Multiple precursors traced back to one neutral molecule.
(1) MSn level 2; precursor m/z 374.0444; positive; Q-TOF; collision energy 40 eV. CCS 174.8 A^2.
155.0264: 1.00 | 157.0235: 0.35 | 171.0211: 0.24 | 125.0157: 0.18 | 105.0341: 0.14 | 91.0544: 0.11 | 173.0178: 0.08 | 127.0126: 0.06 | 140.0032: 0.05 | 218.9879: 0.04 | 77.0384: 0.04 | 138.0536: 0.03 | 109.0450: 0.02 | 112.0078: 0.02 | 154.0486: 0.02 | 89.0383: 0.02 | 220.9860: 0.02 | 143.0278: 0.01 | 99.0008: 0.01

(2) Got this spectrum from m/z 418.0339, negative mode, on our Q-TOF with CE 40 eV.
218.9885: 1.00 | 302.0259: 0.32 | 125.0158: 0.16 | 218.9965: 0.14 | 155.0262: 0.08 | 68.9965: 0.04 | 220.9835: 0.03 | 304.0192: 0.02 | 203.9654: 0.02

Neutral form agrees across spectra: 373.0371 from 374.0444 as [M+H]+; 373.0357 from 418.0339 as [M+HCOO]-.
MolecularFormula:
C13H15ClF3NO4S
Which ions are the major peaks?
from the [M+HCOO]- precursor, 302.0259 C12H13ClNO4S-; 218.9885 C8H8ClO3S-; 155.0262 C8H8ClO-; 125.0158 C7H6Cl-; 68.9965 CF3-
What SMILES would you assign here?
COc1cc(C)c(S(=O)(=O)N2CCC(O)(C(F)(F)F)C2)cc1Cl
